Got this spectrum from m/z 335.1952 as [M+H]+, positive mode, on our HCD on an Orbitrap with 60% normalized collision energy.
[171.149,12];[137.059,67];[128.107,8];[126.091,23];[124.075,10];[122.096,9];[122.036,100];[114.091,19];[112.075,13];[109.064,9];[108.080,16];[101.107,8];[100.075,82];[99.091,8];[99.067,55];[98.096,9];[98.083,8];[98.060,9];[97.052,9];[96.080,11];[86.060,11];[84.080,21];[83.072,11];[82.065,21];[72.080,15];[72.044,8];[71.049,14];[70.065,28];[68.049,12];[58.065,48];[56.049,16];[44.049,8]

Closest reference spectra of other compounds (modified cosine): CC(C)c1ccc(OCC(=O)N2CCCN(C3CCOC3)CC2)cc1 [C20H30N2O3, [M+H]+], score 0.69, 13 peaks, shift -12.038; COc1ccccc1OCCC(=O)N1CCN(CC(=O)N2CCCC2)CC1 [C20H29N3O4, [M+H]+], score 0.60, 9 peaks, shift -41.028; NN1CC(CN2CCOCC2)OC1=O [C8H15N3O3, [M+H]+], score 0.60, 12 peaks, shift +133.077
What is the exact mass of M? 334.1893
What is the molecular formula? C18H26N2O4
Top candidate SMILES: O(C)c1ccccc1OCC(=O)N1CCCN(C2CCOC2)CC1
